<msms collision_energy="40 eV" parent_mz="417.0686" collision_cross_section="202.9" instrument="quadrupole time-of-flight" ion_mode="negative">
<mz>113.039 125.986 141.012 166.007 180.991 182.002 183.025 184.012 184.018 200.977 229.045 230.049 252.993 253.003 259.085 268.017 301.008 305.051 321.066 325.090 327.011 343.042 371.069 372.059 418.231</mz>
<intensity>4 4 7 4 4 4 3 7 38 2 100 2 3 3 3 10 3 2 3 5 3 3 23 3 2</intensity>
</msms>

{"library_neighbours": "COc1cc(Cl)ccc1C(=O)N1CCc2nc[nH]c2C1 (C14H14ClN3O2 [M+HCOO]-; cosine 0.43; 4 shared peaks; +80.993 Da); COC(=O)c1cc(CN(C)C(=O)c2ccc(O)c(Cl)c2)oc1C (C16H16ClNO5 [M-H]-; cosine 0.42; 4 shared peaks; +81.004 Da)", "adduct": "[M+HCOO]-", "neutral_mass": "372.0699", "formula": "C19H17ClN2O2S", "fragments": "229.045 C12H9N2OS-, 184.018 C8H7ClNO2-, 182.002 C8H5ClNO2-, 166.007 C8H5ClNO-", "smiles": "COc1cc(C(=O)NCCc2csc(-c3ccccc3)n2)ccc1Cl"}
